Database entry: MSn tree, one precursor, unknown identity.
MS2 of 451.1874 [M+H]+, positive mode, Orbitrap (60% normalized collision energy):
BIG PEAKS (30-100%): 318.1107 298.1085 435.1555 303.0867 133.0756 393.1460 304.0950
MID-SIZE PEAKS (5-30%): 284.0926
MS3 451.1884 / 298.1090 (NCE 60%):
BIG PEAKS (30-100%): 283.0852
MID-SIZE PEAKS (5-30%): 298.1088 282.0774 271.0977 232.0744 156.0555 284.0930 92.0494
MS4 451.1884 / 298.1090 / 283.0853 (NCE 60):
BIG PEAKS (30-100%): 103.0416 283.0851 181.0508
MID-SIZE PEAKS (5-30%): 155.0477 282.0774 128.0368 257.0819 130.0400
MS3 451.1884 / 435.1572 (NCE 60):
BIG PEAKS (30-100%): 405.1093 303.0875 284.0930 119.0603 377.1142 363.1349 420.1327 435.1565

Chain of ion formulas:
C26H23N6O2+, minus C8H11NO2 gives C18H12N5+, minus CH3 gives C17H9N5+
C26H23N6O2+, minus CH4 gives C25H19N6O2+
Suggest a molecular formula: C26H22N6O2. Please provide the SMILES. COc1cc(OC)cc(-n2c(N)c(-c3nc4ccccc4n3C)c3nc4ccccc4nc32)c1.
